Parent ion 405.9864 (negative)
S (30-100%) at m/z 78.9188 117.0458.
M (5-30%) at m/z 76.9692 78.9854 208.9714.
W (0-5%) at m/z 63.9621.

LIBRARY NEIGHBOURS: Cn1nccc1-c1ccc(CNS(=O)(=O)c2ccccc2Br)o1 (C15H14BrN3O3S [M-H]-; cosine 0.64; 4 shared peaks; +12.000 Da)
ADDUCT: [M-H]-
NEUTRAL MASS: 406.9939
FORMULA: C16H14BrN3O3S
PRECURSOR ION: C16H13BrN3O3S-
DIAGNOSTIC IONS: 78.9188 = bromide
SMILES: Cc1cc(NC(=O)c2nc(S(C)(=O)=O)n3ccccc23)ccc1Br
INSTRUMENT: Bruker timsTOF Pro 2
COLLISION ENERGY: 60 eV
CCS: 191.9
